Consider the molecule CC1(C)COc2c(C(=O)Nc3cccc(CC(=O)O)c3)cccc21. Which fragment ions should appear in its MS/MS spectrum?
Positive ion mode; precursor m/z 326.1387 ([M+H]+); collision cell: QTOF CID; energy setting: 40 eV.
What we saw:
91.055:5 105.034:3 119.086:5 132.045:16 133.029:41 147.045:3 147.081:4 173.061:23 175.076:100 225.079:3 226.086:3 237.127:3 238.087:7 264.103:10 265.109:6 280.134:20
